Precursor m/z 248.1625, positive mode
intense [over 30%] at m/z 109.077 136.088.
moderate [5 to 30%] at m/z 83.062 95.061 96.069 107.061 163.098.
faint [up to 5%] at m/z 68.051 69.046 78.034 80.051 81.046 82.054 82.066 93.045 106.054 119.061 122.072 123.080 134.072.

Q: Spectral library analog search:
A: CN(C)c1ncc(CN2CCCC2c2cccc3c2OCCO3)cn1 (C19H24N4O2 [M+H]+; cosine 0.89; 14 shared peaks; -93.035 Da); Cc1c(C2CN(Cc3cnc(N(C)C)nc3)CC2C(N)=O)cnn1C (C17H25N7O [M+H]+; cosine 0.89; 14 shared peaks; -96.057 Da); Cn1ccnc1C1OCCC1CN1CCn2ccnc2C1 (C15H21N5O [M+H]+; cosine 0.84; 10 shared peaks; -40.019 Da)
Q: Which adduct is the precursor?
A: [M+H]+
Q: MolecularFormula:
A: C11H17N7
Q: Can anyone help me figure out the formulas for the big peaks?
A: 163.098 C8H11N4+; 136.088 C7H10N3+; 109.077 C6H9N2+; 107.061 C6H7N2+; 96.069 C5H8N2+; 95.061 C5H7N2+; 83.062 C4H7N2+; 81.046 C4H5N2+
Q: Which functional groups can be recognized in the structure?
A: tertiary amine; imidazole
Q: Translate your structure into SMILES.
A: CCCn1nnnc1CN1CCn2ccnc2C1
Q: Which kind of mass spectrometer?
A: Bruker timsTOF Pro 2
Q: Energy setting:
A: 40 eV
Q: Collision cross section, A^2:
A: 155.9
